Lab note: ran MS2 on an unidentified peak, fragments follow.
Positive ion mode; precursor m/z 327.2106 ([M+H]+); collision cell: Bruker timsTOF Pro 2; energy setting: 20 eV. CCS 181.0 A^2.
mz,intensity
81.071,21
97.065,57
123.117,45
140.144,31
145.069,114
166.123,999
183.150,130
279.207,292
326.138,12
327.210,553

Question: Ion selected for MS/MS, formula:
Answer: C17H31N2O2S+
Question: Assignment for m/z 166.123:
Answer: C10H16NO+
Question: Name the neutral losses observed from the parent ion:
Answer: CH4S (methanethiol) to 279.207
Question: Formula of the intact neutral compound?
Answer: C17H30N2O2S
Question: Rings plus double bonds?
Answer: 4
Question: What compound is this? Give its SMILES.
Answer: CSC1(CNC(=O)N2C(C)CC3CCCCC32)CCOCC1
